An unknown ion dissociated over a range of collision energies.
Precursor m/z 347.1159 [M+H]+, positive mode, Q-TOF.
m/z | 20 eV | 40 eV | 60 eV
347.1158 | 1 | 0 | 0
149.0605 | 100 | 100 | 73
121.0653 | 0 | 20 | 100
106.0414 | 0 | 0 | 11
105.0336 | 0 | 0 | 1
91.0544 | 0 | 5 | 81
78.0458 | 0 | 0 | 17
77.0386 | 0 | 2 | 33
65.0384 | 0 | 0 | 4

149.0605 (C9H9O2+) dominates at low energy and 121.0653 (C8H9O+) at high energy.
For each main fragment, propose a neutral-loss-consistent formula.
149.0605 C9H9O2+; 121.0653 C8H9O+; 91.0544 C7H7+; 78.0458 C6H6+; 77.0386 C6H5+
Neutral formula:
C18H19ClN2O3
Which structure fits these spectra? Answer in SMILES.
COc1ccc(C(=O)NCCNC(=O)c2ccccc2Cl)c(C)c1
Library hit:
2-chloro-N-{2-[(4-methoxy-2-methylphenyl)formamido]ethyl}benzamide
